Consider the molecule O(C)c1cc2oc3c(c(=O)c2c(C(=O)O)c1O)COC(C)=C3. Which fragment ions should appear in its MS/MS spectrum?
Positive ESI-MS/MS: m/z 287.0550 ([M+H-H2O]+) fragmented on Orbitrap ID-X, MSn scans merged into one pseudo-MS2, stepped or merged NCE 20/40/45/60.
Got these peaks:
**intense, above 30% of base peak** 216.0420 [C12H8O4+] / 244.0370 [C13H8O5+] / 272.0319 [C14H8O6+] / 287.0555 [C15H11O6+]
**moderate, 5-30%** 103.0542 / 131.0492 / 132.0570 / 159.0441 [C10H7O2+] / 188.0470 [C11H8O3+] / 245.0449 [C13H9O5+] / 271.0242 [C14H7O6+]
**faint, below 5%** 78.0464 / 118.0413 / 132.0206 / 160.0519 [C10H8O2+] / 187.0392 [C11H7O3+] / 230.0212 [C12H6O5+] / 259.0240 [C13H7O6+]
